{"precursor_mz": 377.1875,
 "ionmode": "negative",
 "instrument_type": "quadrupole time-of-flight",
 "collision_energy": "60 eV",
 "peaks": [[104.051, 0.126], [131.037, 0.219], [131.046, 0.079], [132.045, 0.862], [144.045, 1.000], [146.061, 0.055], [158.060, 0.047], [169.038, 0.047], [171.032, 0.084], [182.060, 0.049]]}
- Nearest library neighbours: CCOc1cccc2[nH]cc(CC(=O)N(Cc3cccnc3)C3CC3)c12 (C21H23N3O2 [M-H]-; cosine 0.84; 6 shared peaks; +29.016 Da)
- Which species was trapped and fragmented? [M-H]-
- Which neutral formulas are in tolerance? C23H26N2O3 (+1.1 ppm), C11H29F2N6O4P (-2.2 ppm), C28H26O (-9.5 ppm); 63 CHNOPSFCl formulas within 10 ppm
- Molecular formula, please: C23H26N2O3
- Inferred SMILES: CCOc1cccc2[nH]cc(CC(=O)N(Cc3ccccc3OC)C3CC3)c12
